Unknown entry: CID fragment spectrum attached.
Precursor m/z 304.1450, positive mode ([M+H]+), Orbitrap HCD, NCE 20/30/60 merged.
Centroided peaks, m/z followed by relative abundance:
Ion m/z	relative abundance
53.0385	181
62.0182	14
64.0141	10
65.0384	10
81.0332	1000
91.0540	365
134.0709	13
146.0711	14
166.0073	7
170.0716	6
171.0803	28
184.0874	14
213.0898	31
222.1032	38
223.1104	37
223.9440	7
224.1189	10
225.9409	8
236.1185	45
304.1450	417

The [M+H]+ assignment implies a neutral mass of 304.1450 - 1.0073 = 303.1377 Da.
Only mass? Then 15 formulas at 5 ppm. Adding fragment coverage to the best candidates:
C19H17N3O +1.9 ppm, 97%
C16H18FN3O2 -1.9 ppm, 95%
C9H15F2N9O +3.2 ppm, 97%
C11H21N5O3S +4.0 ppm, 96%
Equal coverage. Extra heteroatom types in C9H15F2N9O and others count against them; C19H17N3O stands (+1.9 ppm, RDBE 13).
Assigned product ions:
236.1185 C15H14N3+, loss of C4H4O
222.1032 C14H12N3+, loss of C5H6O
213.0898 C12H11N3O+, loss of C7H7
91.0540 C7H7+, loss of C12H11N3O; benzyl/tropylium
81.0332 C5H5O+, loss of C14H13N3
53.0385 C4H5+, loss of C15H13N3O
What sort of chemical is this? Organoheterocyclic compounds > Benzimidazoles
Assigned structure c1ccc(Cn2c(NCc3ccco3)nc3ccccc32)cc1; molecular formula C19H17N3O.
